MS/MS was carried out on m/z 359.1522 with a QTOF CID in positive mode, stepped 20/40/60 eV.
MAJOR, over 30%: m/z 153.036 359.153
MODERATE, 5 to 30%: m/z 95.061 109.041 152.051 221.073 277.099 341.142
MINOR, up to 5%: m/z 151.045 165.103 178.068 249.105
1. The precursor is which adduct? [M+H]+
2. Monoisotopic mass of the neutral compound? 358.1441
3. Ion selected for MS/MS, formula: C18H20FN4O3+
4. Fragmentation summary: 341.142 C18H18FN4O2+, 277.099 C14H14FN2O3+, 249.105 C13H14FN2O2+, 221.073 C11H10FN2O2+
5. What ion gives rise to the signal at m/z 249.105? C13H14FN2O2+
6. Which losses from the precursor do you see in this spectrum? H2O (water) to 341.142
7. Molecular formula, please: C18H19FN4O3
8. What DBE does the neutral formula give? 11
9. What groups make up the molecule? methoxy; benzene ring; pyrazole; aryl fluoride
10. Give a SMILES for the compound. COc1ccc(-c2nnc(C3CCCOC3c3cnn(C)c3)o2)c(F)c1
